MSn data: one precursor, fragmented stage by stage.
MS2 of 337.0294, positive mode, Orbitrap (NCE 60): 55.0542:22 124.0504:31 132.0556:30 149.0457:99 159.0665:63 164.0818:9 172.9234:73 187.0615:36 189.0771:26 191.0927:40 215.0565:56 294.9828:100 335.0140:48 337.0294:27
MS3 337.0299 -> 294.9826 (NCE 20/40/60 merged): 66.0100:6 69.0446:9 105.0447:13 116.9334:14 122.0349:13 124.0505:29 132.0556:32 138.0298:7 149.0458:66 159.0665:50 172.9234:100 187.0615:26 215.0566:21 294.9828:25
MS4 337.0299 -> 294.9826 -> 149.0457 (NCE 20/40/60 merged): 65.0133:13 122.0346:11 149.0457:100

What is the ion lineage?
C13H14BrN4O2+ -(C3H6)-> C10H8BrN4O2+ -(C4H3BrO)-> C6H5N4O+
Adduct	[M+H]+
Formula	C13H13BrN4O2
Smiles	O=C(Nc1cnc(N2CCCC2)nc1)c1ccc(Br)o1
